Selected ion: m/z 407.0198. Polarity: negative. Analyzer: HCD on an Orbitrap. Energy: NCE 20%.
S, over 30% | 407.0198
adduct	[M-H]-
formula	C17H16N2O4S3
